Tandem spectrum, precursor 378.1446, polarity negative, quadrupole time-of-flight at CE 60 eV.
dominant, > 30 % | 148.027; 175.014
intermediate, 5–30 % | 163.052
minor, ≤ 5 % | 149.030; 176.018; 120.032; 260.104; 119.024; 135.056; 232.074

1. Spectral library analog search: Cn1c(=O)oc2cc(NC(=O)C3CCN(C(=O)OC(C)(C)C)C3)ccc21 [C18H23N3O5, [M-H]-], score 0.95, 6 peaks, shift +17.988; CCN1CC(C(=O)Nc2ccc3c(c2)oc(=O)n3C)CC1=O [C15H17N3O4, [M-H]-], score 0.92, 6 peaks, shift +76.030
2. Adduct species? [M-H]-
3. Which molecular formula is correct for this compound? C21H21N3O4
4. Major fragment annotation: 175.014 C8H3N2O3-; 163.052 C8H7N2O2-; 148.027 C7H4N2O2-
5. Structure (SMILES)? Cn1c(=O)oc2cc(NC(=O)C3CCCN3C(=O)Cc3ccccc3)ccc21
6. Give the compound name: N-(3-methyl-2-oxo-2,3-dihydro-1,3-benzoxazol-6-yl)-1-(2-phenylacetyl)pyrrolidine-2-carboxamide
